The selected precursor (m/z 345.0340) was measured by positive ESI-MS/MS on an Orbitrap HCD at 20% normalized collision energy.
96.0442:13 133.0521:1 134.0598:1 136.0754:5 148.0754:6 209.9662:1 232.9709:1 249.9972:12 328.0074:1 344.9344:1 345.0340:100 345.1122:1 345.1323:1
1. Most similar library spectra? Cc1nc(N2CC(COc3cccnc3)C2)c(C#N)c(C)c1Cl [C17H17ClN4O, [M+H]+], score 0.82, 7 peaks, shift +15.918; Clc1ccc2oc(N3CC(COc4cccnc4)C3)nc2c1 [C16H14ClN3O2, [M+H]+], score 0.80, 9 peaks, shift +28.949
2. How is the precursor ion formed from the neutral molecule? [M+H]+
3. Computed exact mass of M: 344.0273
4. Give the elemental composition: C15H13BrN4O
5. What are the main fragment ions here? 249.9972 C10H9BrN3+, 148.0754 C9H10NO+, 136.0754 C8H10NO+, 96.0442 C5H6NO+
6. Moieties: nitrile, pyridine, aryl bromide
7. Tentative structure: N#Cc1cc(Br)cnc1N1CC(COc2cccnc2)C1
